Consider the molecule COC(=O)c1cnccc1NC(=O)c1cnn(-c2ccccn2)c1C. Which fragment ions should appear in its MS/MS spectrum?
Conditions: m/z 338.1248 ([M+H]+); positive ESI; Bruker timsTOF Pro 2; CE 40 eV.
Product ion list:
78.035 5
145.041 10
186.067 100
